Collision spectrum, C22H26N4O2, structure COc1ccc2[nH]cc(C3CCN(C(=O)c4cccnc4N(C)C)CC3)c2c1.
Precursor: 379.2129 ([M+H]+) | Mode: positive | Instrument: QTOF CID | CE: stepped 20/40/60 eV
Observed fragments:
strong (>30%): 149.0718 379.2136
medium (5-30%): 78.0347 121.0769
weak (<5%): 80.0503 92.0503 94.0660
CCS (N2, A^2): 199.2
